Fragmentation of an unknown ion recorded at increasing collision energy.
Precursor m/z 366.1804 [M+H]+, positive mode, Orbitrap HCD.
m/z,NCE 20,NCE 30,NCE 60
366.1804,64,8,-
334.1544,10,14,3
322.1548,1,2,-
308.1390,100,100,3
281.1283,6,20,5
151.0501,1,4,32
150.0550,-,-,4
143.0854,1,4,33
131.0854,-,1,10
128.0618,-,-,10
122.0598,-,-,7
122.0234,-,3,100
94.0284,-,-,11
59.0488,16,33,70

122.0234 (C6H4NO2+) becomes the base peak at high energy, while 308.1390 (C18H18N3O2+) holds that role at low energy.
Key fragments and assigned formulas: 334.1544 C20H20N3O2+, 308.1390 C18H18N3O2+, 281.1283 C17H17N2O2+, 151.0501 C7H7N2O2+, 143.0854 C11H11+, 128.0618 C10H8+, 122.0234 C6H4NO2+, 94.0284 C5H4NO+. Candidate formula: C21H23N3O3. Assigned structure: COCCOc1cc(C(=O)N2CCC(C#N)(c3ccccc3)CC2)ccn1.
